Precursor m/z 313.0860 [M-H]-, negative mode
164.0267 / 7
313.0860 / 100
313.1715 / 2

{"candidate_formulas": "C11H20F2N2O2S2 (-0.5 ppm), C16H15ClN4O (-0.5 ppm), C9H14F4N6S (-1.3 ppm), C11H12F2N6O3 (-2.0 ppm), C12H24FO2PS2 (-2.1 ppm); 31 CHNOPSFCl formulas within 5 ppm", "formula": "C16H15ClN4O", "smiles": "n1cc2c(n1C)CN(C(=O)c1cc3cc(Cl)cc(C)c3[nH]1)C2", "instrument": "Orbitrap ID-X", "collision_energy": "NCE 20%"}
